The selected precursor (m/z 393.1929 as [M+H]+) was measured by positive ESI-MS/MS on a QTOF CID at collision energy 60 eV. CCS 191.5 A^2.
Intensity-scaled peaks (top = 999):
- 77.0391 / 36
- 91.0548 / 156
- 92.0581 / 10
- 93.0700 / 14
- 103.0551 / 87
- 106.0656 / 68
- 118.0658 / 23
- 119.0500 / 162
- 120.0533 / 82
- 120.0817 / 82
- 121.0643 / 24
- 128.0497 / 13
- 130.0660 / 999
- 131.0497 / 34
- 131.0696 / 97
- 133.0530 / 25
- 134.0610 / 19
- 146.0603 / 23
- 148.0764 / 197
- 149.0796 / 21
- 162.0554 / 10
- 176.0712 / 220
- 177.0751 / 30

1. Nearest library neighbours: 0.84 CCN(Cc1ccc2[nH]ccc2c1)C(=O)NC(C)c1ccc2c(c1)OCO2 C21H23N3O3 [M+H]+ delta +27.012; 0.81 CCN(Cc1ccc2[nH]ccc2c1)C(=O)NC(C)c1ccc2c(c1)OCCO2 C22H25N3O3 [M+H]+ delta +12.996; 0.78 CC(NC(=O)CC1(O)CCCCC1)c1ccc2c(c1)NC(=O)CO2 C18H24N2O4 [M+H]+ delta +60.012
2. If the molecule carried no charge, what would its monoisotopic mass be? 392.1848
3. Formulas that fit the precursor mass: C13H26FN8O3P (+1.7 ppm), C22H24N4O3 (+2.0 ppm), C14H25FN6O6 (+9.3 ppm); 92 CHNOPSFCl formulas within 10 ppm
4. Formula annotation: C22H24N4O3
5. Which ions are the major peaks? 176.0712 C10H10NO2+, 148.0764 C9H10NO+, 130.0660 C9H8N+
6. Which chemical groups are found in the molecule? lactam, urea, benzene ring, indole
7. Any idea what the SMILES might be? c1(C(C)NC(=O)N(CC)Cc2ccc3[nH]ccc3c2)ccc2c(c1)NC(=O)CO2
